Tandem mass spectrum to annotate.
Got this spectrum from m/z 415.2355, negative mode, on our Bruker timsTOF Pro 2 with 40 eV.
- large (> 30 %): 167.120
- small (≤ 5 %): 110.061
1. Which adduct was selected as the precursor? [M+HCOO]-
2. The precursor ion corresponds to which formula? C22H31N4O4-
3. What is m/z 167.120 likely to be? C9H15N2O-
4. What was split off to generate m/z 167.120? C13H16N2O3
5. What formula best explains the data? C21H30N4O2
6. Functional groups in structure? amide, aniline nitrogen, urea, benzene ring, piperidine
7. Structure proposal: CN1CCC(CNC(=O)N2CCCC(C(=O)NC3CC3)C2)c2ccccc21
